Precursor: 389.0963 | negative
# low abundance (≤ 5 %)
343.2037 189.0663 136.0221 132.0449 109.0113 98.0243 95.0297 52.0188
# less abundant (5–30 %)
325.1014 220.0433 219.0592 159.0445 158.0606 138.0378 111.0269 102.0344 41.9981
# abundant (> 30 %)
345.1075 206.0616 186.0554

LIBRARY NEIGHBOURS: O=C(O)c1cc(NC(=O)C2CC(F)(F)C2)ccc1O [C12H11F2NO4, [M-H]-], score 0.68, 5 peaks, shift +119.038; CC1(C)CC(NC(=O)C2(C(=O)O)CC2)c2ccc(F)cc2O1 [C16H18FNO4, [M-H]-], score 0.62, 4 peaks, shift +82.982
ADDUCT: [M-H]-
FORMULA: C19H19FN2O4S
DIAGNOSTIC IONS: 41.9981 = cyanate
SMILES: O=C(CCC(=O)N1CCc2sccc2C1)NC(C(=O)O)c1ccccc1F
INSTRUMENT: Orbitrap ID-X
COLLISION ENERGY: NCE 15/20/60 merged
